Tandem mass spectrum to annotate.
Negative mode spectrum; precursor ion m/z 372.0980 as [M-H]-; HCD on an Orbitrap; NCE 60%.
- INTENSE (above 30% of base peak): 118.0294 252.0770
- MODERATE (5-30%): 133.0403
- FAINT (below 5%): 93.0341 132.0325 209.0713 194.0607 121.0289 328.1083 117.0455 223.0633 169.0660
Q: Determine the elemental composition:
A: C21H15N3O4
Q: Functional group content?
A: carboxylic acid, phenol, benzene ring
Q: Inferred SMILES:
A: O=C(O)c1ccc(-n2nc(-c3ccccc3O)nc2-c2ccccc2O)cc1
Q: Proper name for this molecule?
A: Deferasirox
